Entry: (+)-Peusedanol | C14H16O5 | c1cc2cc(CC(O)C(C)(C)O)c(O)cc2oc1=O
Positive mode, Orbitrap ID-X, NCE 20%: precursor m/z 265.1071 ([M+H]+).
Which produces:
175.039 50
229.086 111
247.097 999
265.107 615
